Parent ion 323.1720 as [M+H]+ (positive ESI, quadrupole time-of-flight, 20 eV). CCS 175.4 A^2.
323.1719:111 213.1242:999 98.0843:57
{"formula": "C15H22N4O4", "fragments": "213.1242 C10H17N2O3+; 98.0843 C5H10N2+", "smiles": "O=C(O)C1(N2CCN(Cc3nc(C4CC4)no3)CC2)CCOC1"}
